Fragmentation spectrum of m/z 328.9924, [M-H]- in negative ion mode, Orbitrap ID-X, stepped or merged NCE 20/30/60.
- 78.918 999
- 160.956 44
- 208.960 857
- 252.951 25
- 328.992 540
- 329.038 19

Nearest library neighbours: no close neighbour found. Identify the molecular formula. C15H11BrN2O2. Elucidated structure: Cc1c(C(=O)Nc2cccnc2)oc2ccc(Br)cc12.
